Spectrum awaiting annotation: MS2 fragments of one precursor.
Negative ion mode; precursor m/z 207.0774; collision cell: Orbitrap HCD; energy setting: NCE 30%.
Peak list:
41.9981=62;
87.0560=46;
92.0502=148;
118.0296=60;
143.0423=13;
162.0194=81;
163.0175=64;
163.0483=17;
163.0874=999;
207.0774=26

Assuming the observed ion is [M-H]-, M is 207.0774 + 1.0073 = 208.0847 Da.
Against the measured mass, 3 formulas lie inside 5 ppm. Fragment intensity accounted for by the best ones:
C8H14F2N2S +0.5 ppm, 16%
C10H12N2O3 -0.6 ppm, 94%
C5H13ClN6O +3.6 ppm, 7%
C8H14F2N2S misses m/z 163.0874; C10H12N2O3 gets it as C9H11N2O-.
Looks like C10H12N2O3 is the answer: fragments fit, -0.6 ppm, RDBE 6.
Explained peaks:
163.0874 C9H11N2O-, loss of carbon dioxide (CO2)
162.0194 C8H4NO3-, loss of dimethylamine or ethylamine (C2H7N)
118.0296 C7H4NO-, loss of C3H7NO2
92.0502 C6H6N-, loss of C4H5NO3
87.0560 C3H7N2O-, loss of C7H4O2
41.9981 CNO-, loss of C9H11NO2; cyanate
Putative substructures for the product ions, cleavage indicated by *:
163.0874 *c1cccc(NC(=O)N(C)C)c1
162.0194 *C(=O)Nc1cccc(C(=O)O)c1
92.0502 *Nc1cccc(*)c1
87.0560 *NC(=O)N(C)C
The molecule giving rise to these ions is CN(C)C(=O)Nc1cccc(C(=O)O)c1 (C10H12N2O3).
